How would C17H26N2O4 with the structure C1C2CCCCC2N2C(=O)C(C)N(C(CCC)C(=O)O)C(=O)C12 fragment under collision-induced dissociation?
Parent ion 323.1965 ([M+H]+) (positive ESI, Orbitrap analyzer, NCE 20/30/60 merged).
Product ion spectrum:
**Low (up to 5%)** 55.0540
**Mid (5 to 30%)** 56.0492, 124.1118, 305.1858
**High (over 30%)** 98.0961, 249.1960, 277.1911, 323.1961
